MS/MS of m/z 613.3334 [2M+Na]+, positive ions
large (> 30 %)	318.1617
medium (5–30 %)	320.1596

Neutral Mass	295.1718
Formula	C15H25N3OS
Fragments	318.1617 C15H25N3NaOS+
Instrument	Bruker timsTOF Pro 2
Collision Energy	20/40/60 eV combined
Ccs	248.7
